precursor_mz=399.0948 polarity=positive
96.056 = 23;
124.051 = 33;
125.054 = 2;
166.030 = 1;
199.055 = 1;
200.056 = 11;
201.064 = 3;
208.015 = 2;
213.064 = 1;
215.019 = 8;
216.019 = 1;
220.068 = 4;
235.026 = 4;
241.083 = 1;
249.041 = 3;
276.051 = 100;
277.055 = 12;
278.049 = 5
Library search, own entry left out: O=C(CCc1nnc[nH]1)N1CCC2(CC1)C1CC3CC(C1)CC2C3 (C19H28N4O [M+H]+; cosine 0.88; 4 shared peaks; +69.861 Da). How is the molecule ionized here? [M+H]+. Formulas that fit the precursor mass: C16H14ClF3N6O (+1.4 ppm), C14H24ClF4O2PS (+4.0 ppm), C11H16F6N4O3S (+7.0 ppm), C14H22Cl2FN4O2P (+8.5 ppm); 222 CHNOPSFCl formulas within 10 ppm. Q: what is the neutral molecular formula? C16H14ClF3N6O. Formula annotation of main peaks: 276.051 C11H10ClF3N3+; 200.056 C9H6N5O+; 124.051 C5H6N3O+. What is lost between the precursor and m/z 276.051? C5H5N3O. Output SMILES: Cc1cc(NC(=O)CCc2nnc[nH]2)n(-c2cc(C(F)(F)F)ccc2Cl)n1. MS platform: Bruker timsTOF Pro 2. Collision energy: 40 eV. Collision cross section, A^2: 182.9.
